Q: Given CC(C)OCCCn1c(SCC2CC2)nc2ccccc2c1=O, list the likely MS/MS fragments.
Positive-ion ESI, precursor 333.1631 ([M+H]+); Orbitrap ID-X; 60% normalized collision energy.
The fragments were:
Dominant (over 30%): 55.054 / 162.001 / 219.059
Intermediate (5 to 30%): 59.049 / 179.027 / 191.027
Minor (up to 5%): 132.044 / 146.024
